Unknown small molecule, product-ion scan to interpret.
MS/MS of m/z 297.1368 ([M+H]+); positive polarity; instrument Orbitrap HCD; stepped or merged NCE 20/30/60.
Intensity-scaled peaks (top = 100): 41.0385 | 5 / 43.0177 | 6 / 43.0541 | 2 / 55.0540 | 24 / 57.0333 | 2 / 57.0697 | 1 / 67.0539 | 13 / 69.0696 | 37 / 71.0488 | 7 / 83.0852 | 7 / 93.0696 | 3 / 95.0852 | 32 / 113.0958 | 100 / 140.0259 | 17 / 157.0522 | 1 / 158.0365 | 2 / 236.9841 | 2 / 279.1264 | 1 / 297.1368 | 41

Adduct [M+H]+ -> M = 297.1368 - 1.0073 = 296.1295 Da
Formula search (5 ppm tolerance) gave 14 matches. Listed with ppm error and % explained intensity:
C15H21ClN2O2 +1.2 ppm, 99%
C14H21N2O3P +1.8 ppm, 99%
C11H22FN2O4P -2.0 ppm, 93%
C13H17FN4O3 +3.6 ppm, 99%
C13H20N4O2S -4.0 ppm, 93%
Fragment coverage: C15H21ClN2O2 equals C14H21N2O3P. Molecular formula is C15H21ClN2O2 (+1.2 ppm, RDBE 6).
Assign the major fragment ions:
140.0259 C7H7ClN+, loss of C8H15NO2
113.0958 C7H13O+, loss of C8H9ClN2O
95.0852 C7H11+, loss of C8H11ClN2O2
83.0852 C6H11+, loss of C9H11ClN2O2
71.0488 C4H7O+, loss of C11H15ClN2O
69.0696 C5H9+, loss of C10H13ClN2O2
67.0539 C5H7+, loss of C10H15ClN2O2
55.0540 C4H7+, loss of C11H15ClN2O2
43.0177 C2H3O+, loss of C13H19ClN2O
Annotation: N(C(=O)C1(CC)CCOCC1)C(C)c1ccc(Cl)cn1, C15H21ClN2O2
